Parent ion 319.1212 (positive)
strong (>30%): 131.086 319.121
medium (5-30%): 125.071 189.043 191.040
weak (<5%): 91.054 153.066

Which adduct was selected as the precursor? [M+H]+. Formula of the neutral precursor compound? C17H19ClN2O2. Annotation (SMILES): Cc1noc(Cl)c1CC(=O)N(C)C1CCc2ccccc2C1. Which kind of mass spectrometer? Bruker timsTOF Pro 2. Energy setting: 20 eV. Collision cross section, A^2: 176.3.
